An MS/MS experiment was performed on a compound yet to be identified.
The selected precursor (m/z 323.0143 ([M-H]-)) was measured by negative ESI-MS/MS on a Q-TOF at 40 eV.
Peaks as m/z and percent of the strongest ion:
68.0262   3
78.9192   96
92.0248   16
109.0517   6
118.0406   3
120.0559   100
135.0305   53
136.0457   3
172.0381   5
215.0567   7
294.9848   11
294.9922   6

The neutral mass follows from [M-H]- as 323.0143 + 1.0073 = 324.0216 Da.
Allowing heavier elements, C12H13BrN4O2 fits at -1.9 ppm (RDBE 8).
The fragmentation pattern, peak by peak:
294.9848 C10H8BrN4O2-, loss of ethylene (C2H4)
215.0567 C10H7N4O2-, loss of C2H5Br
135.0305 C5H3N4O-, loss of C7H9BrO
120.0559 C6H6N3-, loss of C6H6BrNO2
109.0517 C4H5N4-, loss of C8H7BrO2
92.0248 C4H2N3-, loss of C8H10BrNO2
78.9192 Br-, loss of C12H12N4O2; bromide
The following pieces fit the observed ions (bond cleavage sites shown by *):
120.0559 *C1(c2nnc[nH]2)CCC1
The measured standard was 5-bromo-3-methyl-N-[1-(4H-1,2,4-triazol-3-yl)cyclobutyl]furan-2-carboxamide (C12H13BrN4O2), SMILES Cc1cc(Br)oc1C(=O)NC1(c2nnc[nH]2)CCC1.
